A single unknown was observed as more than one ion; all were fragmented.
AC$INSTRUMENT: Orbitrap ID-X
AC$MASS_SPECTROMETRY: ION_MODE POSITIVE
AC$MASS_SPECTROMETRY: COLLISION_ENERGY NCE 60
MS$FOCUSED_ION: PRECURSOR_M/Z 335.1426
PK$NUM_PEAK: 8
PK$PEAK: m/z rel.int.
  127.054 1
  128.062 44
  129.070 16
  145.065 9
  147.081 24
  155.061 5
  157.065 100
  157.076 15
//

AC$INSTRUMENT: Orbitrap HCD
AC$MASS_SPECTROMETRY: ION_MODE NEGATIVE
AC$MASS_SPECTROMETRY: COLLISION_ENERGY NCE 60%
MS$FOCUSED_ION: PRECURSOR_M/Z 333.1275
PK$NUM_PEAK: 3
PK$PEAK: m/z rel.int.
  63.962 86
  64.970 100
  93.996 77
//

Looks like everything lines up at 334.1353 from 335.1426 as [M+H]+, 334.1348 from 333.1275 as [M-H]- neutral.
Question: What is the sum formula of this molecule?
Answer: C17H22N2O3S
Question: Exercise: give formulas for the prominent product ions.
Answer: from the [M-H]- precursor, 93.996 CH4NO2S-, 64.970 HO2S-, 63.962 O2S-
Question: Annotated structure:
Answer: CNS(=O)(=O)C1CCN(C(=O)c2ccc3c(c2)CCC=C3)CC1
